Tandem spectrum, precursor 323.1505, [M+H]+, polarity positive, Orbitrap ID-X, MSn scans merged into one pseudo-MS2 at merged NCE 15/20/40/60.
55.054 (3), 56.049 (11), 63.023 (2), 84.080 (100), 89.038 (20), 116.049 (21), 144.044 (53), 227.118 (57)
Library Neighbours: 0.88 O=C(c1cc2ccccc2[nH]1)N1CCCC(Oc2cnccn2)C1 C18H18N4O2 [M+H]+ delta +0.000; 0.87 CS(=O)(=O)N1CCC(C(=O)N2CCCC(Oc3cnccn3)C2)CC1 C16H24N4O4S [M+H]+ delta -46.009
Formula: C18H18N4O2
Fragments: 227.118 C14H15N2O+; 144.044 C9H6NO+; 116.049 C8H6N+; 84.080 C5H10N+; 56.049 C3H6N+
Diagnostic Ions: 84.080 = tetrahydropyridinium (piperidine type)
Smiles: c1(C(=O)N2CCCC(Oc3cccnn3)C2)c[nH]c2ccccc12
